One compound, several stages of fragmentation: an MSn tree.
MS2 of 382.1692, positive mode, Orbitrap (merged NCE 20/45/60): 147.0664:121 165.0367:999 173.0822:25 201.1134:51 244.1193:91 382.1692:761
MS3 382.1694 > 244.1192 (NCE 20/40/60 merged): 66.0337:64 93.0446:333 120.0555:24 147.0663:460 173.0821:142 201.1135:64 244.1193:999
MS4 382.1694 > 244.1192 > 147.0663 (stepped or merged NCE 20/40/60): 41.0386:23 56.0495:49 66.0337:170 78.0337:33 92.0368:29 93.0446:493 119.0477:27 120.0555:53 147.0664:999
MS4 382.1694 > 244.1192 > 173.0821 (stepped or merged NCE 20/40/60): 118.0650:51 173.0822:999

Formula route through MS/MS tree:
C20H24N5OS+ -(C8H10S)-> C12H14N5O+ -(C5H7NO)-> C7H7N4+
C20H24N5OS+ -(C8H10S)-> C12H14N5O+ -(C3H5NO)-> C9H9N4+
Q: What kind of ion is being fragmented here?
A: [M+H]+
Q: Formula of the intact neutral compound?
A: C20H23N5OS
Q: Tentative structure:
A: O=C(NC1CCN(c2nnc3ccccn23)CC1)c1cc2c(s1)CCCC2
Q: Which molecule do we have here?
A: N-(1-{[1,2,4]TRIAZOLO[4,3-A]PYRIDIN-3-YL}PIPERIDIN-4-YL)-4,5,6,7-TETRAHYDRO-1-BENZOTHIOPHENE-2-CARBOXAMIDE
